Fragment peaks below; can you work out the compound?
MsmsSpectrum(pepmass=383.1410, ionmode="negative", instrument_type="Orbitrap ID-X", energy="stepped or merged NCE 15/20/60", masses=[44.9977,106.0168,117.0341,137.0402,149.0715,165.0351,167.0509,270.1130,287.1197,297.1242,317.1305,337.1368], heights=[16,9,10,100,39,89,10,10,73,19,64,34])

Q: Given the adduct [M+HCOO]-, what is the neutral mass? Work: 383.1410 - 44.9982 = 338.1428 Da.
Taking C17H20F2N2O3 from the 28 candidates at 5 ppm (-4.1 ppm error, RDBE 8).
Fragment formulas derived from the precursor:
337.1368 C17H19F2N2O3-, loss of formic acid from the adduct (CH2O2)
317.1305 C17H18FN2O3-, loss of CH3FO2
297.1242 C17H17N2O3-, loss of CH4F2O2
287.1197 C16H16FN2O2-, loss of C2H5FO3
149.0715 C8H9N2O-, loss of C10H12F2O4
Fragments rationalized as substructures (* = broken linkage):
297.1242 *c1cccc(*)c1C1(NC(=O)C2CCC(=O)N2C(C)C)COC1
Pretty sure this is CC(C)N1C(=O)CCC1C(=O)NC1(c2c(F)cccc2F)COC1 - formula checks out as C17H20F2N2O3.
